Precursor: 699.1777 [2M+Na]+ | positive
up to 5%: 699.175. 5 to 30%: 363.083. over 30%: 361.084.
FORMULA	C15H18N2O5S
INSTRUMENT	Bruker timsTOF Pro 2
COLLISION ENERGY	20 eV
CCS	256.4
